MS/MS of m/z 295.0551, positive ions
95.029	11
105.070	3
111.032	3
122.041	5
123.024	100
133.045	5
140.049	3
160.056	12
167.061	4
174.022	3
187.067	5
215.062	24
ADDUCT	[M+H]+
FORMULA	C13H11FN2O3S
FRAGMENTS	215.062 C12H8FN2O+, 123.024 C7H4FO+, 95.029 C6H4F+
SMILES	CS(=O)(=O)c1ccc(NC(=O)c2ccccc2F)cn1
INSTRUMENT	Bruker timsTOF Pro 2
COLLISION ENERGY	40 eV
CCS	165.3
